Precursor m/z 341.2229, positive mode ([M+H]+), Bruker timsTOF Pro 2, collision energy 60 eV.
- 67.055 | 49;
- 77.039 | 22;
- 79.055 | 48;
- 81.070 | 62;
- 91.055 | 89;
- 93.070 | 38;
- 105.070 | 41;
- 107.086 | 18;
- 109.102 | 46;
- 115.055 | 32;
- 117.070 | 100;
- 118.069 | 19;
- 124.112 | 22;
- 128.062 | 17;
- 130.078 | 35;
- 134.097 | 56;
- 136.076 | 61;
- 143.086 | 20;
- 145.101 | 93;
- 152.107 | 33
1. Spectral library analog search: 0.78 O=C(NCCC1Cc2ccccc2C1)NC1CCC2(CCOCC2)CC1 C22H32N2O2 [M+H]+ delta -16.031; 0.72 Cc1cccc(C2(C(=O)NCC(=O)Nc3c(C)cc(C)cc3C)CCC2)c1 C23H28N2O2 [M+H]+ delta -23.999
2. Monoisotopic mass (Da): 340.2151
3. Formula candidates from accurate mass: C13H30ClFN6O (+0.8 ppm), C21H28N2O2 (+1.6 ppm), C13H32N4O4S (+3.5 ppm), C14H25FN8O (+6.1 ppm); 29 CHNOPSFCl formulas within 10 ppm
4. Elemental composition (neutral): C21H28N2O2
5. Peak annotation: 145.101 C11H13+; 117.070 C9H9+; 91.055 C7H7+
6. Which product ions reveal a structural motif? 91.055 = benzyl/tropylium
7. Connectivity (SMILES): C1(CNC(=O)C2CC(=O)NC3CCCCC32)CCc2ccccc2C1
